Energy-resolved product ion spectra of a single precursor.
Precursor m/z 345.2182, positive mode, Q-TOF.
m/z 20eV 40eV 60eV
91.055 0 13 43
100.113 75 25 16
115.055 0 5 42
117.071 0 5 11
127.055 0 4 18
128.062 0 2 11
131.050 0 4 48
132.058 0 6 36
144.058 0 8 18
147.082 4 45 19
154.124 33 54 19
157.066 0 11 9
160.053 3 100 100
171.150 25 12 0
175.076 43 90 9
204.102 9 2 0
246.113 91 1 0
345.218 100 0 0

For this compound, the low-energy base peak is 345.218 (C20H29N2O3+) and the high-energy base peak is 160.053 (C10H8O2+).
{"adduct": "[M+H]+", "fragments": "246.113 C14H16NO3+; 175.076 C11H11O2+; 171.150 C9H19N2O+; 160.053 C10H8O2+; 157.066 C11H9O+; 154.124 C9H16NO+; 147.082 C10H11O+; 144.058 C10H8O+", "formula": "C20H28N2O3", "smiles": "C1(c2ccccc2OC)CC1C(=O)NCCC(=O)N1CCCCCC1"}
